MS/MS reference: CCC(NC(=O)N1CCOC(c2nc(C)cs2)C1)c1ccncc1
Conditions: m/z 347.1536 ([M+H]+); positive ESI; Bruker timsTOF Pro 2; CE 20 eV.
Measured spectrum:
m/z 114.0376 / 13%; 120.0813 / 5%; 163.0873 / 30%; 185.0748 / 47%; 187.0711 / 4%; 206.1307 / 3%; 211.0540 / 26%; 347.1542 / 100%.
Collision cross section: 175.2
